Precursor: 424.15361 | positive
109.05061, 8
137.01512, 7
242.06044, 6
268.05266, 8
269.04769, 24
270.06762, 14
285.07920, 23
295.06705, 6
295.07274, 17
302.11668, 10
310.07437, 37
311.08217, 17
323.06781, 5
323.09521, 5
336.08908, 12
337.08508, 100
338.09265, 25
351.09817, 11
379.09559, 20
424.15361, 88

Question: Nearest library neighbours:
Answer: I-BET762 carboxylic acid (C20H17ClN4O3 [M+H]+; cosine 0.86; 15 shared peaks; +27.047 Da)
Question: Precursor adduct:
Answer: [M+H]+
Question: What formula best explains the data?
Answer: C22H22ClN5O2
Question: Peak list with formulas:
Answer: 337.08508 C18H14ClN4O+; 310.07437 C17H13ClN3O+; 285.07920 C16H14ClN2O+
Question: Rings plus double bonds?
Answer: 14
Question: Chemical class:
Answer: 1,4-benzodiazepines
Question: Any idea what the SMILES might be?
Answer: CCNC(=O)CC1N=C(c2ccc(Cl)cc2)c2cc(OC)ccc2-n2c(C)nnc21
Question: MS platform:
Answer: Orbitrap ID-X
Question: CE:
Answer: stepped or merged NCE 20/45/60
